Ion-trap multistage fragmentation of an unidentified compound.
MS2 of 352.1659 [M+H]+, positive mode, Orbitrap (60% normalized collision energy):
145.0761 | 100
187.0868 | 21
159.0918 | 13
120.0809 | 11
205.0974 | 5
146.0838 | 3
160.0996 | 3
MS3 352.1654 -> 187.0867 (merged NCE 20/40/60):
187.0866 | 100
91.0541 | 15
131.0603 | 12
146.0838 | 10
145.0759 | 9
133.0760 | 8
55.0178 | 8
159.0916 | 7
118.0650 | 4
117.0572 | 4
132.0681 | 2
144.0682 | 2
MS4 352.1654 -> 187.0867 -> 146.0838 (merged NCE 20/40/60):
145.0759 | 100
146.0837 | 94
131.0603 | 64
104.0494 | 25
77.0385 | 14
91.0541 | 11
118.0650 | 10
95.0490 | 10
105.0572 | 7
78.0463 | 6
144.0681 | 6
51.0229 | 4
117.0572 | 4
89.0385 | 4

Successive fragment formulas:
C20H22N3O3+ -(C9H11NO2)-> C11H11N2O+ -(C2HO)-> C9H10N2+
What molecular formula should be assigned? C20H21N3O3. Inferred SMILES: Cn1cnc2cc(CCC(=O)NC(Cc3ccccc3)C(=O)O)ccc21.
